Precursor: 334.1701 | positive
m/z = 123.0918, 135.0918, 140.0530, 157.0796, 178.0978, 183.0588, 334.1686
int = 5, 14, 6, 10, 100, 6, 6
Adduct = [M+H]+
Formula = C16H23N5OS
Smiles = CCC(NC(=O)NCc1cccnc1N(C)C)c1nc(C)cs1
Instrument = Bruker timsTOF Pro 2
Collision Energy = 20 eV
Ccs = 177.9
